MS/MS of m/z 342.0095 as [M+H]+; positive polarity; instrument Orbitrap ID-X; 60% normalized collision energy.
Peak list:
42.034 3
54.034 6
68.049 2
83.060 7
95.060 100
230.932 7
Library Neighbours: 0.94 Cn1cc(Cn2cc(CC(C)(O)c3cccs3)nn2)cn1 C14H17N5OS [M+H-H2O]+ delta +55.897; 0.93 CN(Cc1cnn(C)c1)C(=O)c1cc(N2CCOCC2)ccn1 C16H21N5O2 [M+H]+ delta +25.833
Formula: C12H12IN3O
Smiles: Cn1cc(CNC(=O)c2cccc(I)c2)cn1
